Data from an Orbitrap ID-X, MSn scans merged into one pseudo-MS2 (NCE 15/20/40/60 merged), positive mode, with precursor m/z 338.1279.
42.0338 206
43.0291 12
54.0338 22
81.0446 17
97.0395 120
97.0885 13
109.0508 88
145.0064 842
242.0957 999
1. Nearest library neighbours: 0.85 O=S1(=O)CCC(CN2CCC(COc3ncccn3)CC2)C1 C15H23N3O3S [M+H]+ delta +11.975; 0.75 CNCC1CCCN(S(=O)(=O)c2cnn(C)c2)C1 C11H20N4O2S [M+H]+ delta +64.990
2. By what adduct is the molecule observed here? [M+H]+
3. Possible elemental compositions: C14H19N5O3S (-0.7 ppm), C17H15F4N3 (+1.2 ppm), C15H20N3O4P (+4.4 ppm); 29 CHNOPSFCl formulas within 5 ppm
4. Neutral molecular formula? C14H19N5O3S
5. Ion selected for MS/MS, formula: C14H20N5O3S+
6. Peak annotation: 242.0957 C10H16N3O2S+; 145.0064 C4H5N2O2S+; 97.0395 C4H5N2O+; 42.0338 C2H4N+
7. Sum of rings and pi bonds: 8
8. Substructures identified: sulfonamide; piperidine; pyrazole; pyrimidine
9. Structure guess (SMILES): Cn1cc(S(=O)(=O)N2CCC(COc3ncccn3)CC2)cn1
